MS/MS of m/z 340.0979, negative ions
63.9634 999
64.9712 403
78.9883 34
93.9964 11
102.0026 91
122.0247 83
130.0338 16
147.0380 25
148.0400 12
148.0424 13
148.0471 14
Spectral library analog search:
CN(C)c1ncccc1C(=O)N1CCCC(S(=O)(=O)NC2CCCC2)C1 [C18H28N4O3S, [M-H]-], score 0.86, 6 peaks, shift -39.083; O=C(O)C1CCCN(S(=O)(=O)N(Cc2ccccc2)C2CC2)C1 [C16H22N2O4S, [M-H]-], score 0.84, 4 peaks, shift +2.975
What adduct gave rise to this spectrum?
[M-H]-
Candidate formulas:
C11H21Cl2F4N3 (+0.9 ppm), C14H19N3O5S (+1.9 ppm), C15H15N7OS (-2.1 ppm), C17H24ClNS2 (+3.8 ppm), C18H19N3S2 (+9.2 ppm); 75 CHNOPSFCl formulas within 10 ppm
Which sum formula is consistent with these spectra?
C14H19N3O5S
Annotate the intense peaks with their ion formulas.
122.0247 C6H4NO2-, 102.0026 C3H4NOS-, 64.9712 HO2S-, 63.9634 O2S-
Which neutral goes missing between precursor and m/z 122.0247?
C8H14N2O3S
Identify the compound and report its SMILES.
O=C(NCCS(=O)(=O)NCC1CCC1)c1ccc([N+](=O)[O-])cc1
Identify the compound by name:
N-{2-[(cyclobutylmethyl)sulfamoyl]ethyl}-4-nitrobenzamide
Which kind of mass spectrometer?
Bruker timsTOF Pro 2
Energy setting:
60 eV
Collision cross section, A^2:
176.7
